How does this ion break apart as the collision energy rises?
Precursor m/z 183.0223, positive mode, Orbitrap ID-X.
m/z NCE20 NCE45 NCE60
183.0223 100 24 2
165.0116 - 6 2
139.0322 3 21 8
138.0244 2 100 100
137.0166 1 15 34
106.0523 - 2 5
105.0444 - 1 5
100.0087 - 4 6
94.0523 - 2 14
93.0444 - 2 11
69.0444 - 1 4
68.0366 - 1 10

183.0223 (C7H7N2O2S+) is most intense at low collision energy but is overtaken by 138.0244 (C6H6N2S+) at high collision energy.
Which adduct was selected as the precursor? [M+H]+
For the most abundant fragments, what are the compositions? 139.0322 C6H7N2S+, 138.0244 C6H6N2S+, 137.0166 C6H5N2S+
Empirical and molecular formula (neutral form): C7H6N2O2S
Candidate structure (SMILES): c1sc2nccn2c1CC(=O)O
Structure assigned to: 2-{imidazo[2,1-b][1,3]thiazol-3-yl}acetic acid
